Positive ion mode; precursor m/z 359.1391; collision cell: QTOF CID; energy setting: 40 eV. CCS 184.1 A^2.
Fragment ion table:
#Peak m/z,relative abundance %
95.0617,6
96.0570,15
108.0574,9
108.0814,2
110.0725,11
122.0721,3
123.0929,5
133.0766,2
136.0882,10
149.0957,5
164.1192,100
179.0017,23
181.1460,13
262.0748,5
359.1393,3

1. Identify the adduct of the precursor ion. [M+H]+
2. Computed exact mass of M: 358.1309
3. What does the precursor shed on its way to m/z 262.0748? C4H7N3
4. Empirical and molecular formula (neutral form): C17H19ClN6O
5. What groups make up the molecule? amide, aniline nitrogen, benzene ring, piperidine, pyrazole, aryl chloride
6. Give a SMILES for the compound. Cn1nccc1N1CCCC(NC(=O)c2n[nH]c3ccc(Cl)cc23)C1
